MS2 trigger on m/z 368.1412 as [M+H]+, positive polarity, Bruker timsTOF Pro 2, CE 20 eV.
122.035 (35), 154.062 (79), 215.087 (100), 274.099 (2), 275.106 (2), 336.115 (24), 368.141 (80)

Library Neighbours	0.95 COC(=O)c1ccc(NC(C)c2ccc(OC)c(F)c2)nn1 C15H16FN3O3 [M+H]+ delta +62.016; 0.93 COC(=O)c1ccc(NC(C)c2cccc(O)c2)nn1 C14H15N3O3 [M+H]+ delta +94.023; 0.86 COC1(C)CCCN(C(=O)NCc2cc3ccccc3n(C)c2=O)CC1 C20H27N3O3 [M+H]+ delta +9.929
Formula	C20H18FN3O3
Fragments	336.115 C19H15FN3O2+; 215.087 C14H12FO+; 122.035 C5H4N3O+
Neutral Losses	CH4O (methanol) to 336.115
Rdbe	13
Name	methyl 6-{[1-(3-fluoro-4-phenoxyphenyl)ethyl]amino}pyridazine-3-carboxylate
Smiles	c1(Oc2ccccc2)ccc(C(C)Nc2ccc(C(=O)OC)nn2)cc1F
